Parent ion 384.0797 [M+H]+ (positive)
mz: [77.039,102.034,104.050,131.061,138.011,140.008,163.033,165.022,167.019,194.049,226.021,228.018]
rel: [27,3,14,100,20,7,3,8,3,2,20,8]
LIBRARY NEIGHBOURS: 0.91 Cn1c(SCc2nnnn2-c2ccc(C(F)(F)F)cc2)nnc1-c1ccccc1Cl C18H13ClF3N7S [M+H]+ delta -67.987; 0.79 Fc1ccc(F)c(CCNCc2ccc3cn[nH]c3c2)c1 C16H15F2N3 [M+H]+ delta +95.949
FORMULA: C17H14ClN7S
PRECURSOR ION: C17H15ClN7S+
GROUPS: thioether, benzene ring, aryl chloride
SMILES: Cn1c(SCc2nnnn2-c2ccccc2)nnc1-c1ccccc1Cl
INSTRUMENT: Bruker timsTOF Pro 2
COLLISION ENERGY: 40 eV
CCS: 190.6
